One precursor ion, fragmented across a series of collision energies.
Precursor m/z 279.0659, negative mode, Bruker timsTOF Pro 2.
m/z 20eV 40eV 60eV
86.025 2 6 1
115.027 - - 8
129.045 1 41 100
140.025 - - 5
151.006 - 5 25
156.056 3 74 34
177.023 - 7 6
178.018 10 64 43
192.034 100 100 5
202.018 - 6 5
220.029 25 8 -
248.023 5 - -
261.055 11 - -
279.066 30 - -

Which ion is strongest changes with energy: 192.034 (C9H7ClN3-) at the low end, 129.045 (C8H5N2-) at the high end.
Fragmented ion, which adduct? [M-H]-. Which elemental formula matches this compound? C12H13ClN4O2. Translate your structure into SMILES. CNC(=O)C(O)CNc1ccc2cc(Cl)cnc2n1.
